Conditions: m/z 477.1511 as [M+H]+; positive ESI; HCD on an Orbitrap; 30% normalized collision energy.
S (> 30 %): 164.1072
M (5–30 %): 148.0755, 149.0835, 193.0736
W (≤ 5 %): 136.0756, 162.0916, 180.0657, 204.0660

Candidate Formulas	C15H30ClN4O9P (-0.1 ppm), C22H24N2O10 (+1.5 ppm), C11H28F3N6O7PS (+1.8 ppm), C18H29ClF3N2O5P (-3.5 ppm); 185 CHNOPSFCl formulas within 5 ppm
Formula	C22H24N2O10
Precursor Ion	C22H25N2O10+
Rdbe	12
Class	Organic acids and derivatives > Carboxylic acids and derivatives > Tetracarboxylic acids and derivatives
Name	BAPTA
Smiles	c1cccc(N(CC(=O)O)CC(=O)O)c1OCCOc1ccccc1N(CC(=O)O)CC(=O)O
